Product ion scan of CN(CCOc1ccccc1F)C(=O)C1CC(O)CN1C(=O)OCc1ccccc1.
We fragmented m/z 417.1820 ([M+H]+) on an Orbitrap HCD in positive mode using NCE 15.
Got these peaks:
mz:91.054 int:90 "C7H7+", mz:170.098 int:5 "C9H13FNO+", mz:176.107 int:100 "C11H14NO+", mz:215.103 int:14 "C9H15N2O4+", mz:260.144 int:17
mz:281.130 int:8 "C14H18FN2O3+", mz:309.124 int:10 "C15H18FN2O4+", mz:373.191 int:38 "C21H26FN2O3+"
